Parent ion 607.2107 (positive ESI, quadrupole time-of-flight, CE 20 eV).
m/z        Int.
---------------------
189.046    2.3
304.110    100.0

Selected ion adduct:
[2M+H]+
Exact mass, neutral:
303.1019
Give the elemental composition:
C15H14FN3O3
Write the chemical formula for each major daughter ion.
304.110 C15H15FN3O3+
What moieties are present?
carboxylic acid; amide; benzene ring; pyrrolidine; pyrazole; aryl fluoride
Structure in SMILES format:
O=C(O)C1CCCN1C(=O)c1ccc(-n2cccn2)c(F)c1
Molecule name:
(2R)-1-[3-fluoro-4-(1H-pyrazol-1-yl)benzoyl]pyrrolidine-2-carboxylic acid
